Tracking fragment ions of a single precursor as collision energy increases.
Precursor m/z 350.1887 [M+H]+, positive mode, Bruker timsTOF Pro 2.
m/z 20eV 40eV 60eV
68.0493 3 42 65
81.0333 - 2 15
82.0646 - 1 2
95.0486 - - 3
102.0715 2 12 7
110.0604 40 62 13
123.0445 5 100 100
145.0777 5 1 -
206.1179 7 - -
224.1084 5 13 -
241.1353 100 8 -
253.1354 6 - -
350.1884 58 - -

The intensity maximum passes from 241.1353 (C12H18FN2O2+) at low energy to 123.0445 (C7H7O2+) at high energy.
Can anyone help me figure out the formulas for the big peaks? 241.1353 C12H18FN2O2+; 224.1084 C12H15FNO2+; 123.0445 C7H7O2+; 110.0604 C6H8NO+; 102.0715 C5H9FN+; 81.0333 C5H5O+; 68.0493 C4H6N+. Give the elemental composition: C18H24FN3O3. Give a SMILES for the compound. Cc1cc(C(=O)NCC2CC(F)CN2Cc2c(C)noc2C)c(C)o1.
